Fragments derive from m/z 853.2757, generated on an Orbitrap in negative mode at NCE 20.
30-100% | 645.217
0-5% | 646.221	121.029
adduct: [M+HCOO]-
formula: C38H48O19
class: Phenylpropanoids and polyketides > Flavonoids > Flavonoid glycosides
smiles: COc1ccc(-c2oc3c(CC=C(C)C)c(OC4OC(CO)C(O)C(O)C4O)cc(O)c3c(=O)c2OC2OC(C)C(O)C(O)C2OC2OCC(O)C(O)C2O)cc1
name: Epimedin B
main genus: Epimedium
